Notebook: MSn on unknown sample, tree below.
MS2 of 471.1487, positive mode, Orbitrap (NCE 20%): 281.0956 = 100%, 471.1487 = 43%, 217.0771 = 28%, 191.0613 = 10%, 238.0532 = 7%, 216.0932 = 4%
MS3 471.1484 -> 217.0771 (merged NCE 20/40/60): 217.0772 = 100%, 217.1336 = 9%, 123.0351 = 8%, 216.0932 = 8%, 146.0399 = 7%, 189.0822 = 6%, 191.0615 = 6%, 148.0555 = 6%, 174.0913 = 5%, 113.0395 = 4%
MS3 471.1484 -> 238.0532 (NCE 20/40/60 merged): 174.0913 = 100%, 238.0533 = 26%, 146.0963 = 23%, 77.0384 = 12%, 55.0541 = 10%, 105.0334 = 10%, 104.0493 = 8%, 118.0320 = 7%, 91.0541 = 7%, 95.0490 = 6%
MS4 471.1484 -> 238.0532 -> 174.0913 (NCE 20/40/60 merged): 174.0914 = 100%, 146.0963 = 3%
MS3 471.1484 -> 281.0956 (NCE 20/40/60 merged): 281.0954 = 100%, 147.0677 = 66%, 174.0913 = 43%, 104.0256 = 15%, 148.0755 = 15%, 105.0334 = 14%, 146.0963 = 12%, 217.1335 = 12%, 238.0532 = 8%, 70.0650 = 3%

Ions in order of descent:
C23H24FN4O4S+ -(C11H14N2O3S)-> C12H10FN2O+
C23H24FN4O4S+ -(C12H12FN3O)-> C11H12NO3S+
C23H24FN4O4S+ -(C10H7FN2O)-> C13H17N2O3S+
What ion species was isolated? [M+H]+
So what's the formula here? C23H23FN4O4S
Any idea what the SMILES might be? O=C(NCCn1nc(-c2ccc(F)cc2)ccc1=O)c1ccc(S(=O)(=O)N2CCCC2)cc1
